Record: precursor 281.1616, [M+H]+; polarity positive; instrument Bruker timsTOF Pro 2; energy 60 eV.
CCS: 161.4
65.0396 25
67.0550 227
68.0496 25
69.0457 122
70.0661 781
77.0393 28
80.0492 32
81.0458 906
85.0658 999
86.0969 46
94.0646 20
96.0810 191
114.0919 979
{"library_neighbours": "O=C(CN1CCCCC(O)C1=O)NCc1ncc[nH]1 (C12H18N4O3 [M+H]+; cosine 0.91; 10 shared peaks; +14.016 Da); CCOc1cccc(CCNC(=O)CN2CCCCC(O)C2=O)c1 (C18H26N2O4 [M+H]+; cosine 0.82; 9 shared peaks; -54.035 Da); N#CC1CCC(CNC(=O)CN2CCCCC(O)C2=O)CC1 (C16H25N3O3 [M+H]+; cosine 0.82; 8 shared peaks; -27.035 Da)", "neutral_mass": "280.1535", "formula": "C13H20N4O3", "precursor_ion": "C13H21N4O3+", "fragments": "114.0919 C6H12NO+, 96.0810 C6H10N+, 86.0969 C5H12N+, 85.0658 C5H9O+, 81.0458 C4H5N2+, 70.0661 C4H8N+, 69.0457 C3H5N2+, 67.0550 C5H7+", "smiles": "CN(Cc1ncc[nH]1)C(=O)CN1CCCCC(O)C1=O", "name": "2-(3-hydroxy-2-oxoazepan-1-yl)-N-[(1H-imidazol-2-yl)methyl]-N-methylacetamide"}
